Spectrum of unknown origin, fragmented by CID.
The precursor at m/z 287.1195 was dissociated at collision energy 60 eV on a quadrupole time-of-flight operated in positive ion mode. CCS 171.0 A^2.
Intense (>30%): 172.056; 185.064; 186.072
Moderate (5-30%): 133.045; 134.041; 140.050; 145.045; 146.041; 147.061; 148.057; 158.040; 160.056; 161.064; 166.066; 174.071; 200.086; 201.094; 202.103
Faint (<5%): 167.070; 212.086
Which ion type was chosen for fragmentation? [M+H]+
Write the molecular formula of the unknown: C16H15FN2O2
Report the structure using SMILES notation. O=C(NC1COC1)c1cc(C2CC2)nc2ccc(F)cc12
